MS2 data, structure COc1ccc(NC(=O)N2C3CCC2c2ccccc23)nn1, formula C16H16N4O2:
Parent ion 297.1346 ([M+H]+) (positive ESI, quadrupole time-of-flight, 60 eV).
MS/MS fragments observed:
strong (>30%): 128.0628 129.0704 111.0435 127.0549
medium (5-30%): 126.0669 152.0464
weak (<5%): 137.0228 80.0141 109.0278 83.0491 96.0564 124.0514
